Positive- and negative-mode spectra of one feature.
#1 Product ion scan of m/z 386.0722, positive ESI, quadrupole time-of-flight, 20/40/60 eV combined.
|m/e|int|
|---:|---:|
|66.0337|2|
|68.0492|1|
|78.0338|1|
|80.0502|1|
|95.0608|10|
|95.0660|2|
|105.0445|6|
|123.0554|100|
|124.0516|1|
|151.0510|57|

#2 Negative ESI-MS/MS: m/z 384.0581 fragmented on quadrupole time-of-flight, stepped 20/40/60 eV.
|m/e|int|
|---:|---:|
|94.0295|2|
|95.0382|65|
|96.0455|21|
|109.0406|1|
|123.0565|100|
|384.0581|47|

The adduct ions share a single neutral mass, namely 385.0649 from 386.0722 as [M+H]+, 385.0654 from 384.0581 as [M-H]-.
Question: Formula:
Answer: C19H16ClN3O2S
Question: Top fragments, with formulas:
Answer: from the [M+H]+ precursor, 151.0510 C7H7N2O2+; 123.0554 C6H7N2O+; 105.0445 C6H5N2+; 95.0608 C5H7N2+
Question: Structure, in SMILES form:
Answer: Cc1ccc(=O)n(CC(=O)Nc2ccc(Sc3ccccc3Cl)cc2)n1
